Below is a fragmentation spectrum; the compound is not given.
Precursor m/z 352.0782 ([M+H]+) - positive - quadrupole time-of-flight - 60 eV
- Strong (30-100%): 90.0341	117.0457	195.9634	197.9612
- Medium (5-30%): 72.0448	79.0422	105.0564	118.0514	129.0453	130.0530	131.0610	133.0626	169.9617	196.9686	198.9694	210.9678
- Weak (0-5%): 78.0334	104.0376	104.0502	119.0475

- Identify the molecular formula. C14H18BrN5O
- Which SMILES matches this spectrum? CC(C)(C)CNC(=O)Cn1cc(-c2cncc(Br)c2)nn1
